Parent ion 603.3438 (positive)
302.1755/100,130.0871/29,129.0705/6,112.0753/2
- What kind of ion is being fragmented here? [2M+H]+
- Exact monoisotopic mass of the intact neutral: 301.1678
- Composition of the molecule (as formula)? C18H23NO3
- Major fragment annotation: 302.1755 C18H24NO3+; 130.0871 C6H12NO2+; 129.0705 C10H9+
- Give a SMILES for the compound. N1(C(=O)CC2CCc3ccccc3C2)CCC(C(=O)O)CC1
- MS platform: Bruker timsTOF Pro 2
- CE: 40 eV
- CCS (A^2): 244.4
